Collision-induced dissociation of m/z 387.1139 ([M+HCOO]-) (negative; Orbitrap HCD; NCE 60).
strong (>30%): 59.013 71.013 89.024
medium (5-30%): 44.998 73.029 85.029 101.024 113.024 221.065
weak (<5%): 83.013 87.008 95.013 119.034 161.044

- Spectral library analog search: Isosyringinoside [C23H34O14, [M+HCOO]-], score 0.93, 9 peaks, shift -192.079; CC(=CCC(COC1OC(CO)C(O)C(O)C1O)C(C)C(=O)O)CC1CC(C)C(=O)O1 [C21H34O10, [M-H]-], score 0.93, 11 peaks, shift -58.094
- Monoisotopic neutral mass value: 342.1162
- So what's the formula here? C12H22O11
- Which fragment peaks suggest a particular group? 113.024 = hexuronic-acid or hexose ring fragment; 59.013 = acetate or sugar cross-ring ion
- What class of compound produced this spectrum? Organooxygen compounds
- Which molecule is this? melibiose
- Resolved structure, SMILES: OCC1OC(OCC2OC(O)C(O)C(O)C2O)C(O)C(O)C1O
- Where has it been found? Escherichia coli, Homo sapiens, Gentiana lutea and others
